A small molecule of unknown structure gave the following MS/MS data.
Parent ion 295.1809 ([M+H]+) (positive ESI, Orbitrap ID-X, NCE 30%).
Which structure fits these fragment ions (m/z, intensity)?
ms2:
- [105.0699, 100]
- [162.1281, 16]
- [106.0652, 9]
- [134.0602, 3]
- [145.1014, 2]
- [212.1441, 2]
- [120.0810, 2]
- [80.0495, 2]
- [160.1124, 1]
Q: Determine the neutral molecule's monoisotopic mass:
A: 294.1732
Q: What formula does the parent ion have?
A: C19H23N2O+
Q: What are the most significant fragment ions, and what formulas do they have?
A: 162.1281 C11H16N+, 106.0652 C7H8N+, 105.0699 C8H9+
Q: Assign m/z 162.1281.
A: C11H16N+
Q: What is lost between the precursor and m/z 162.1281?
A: C8H7NO
Q: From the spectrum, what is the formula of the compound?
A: C19H22N2O
Q: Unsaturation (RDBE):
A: 10
Q: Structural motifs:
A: amide, benzene ring
Q: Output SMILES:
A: Cc1ccccc1CN(C(=O)c1[nH]ccc1C1CC1)C1CC1
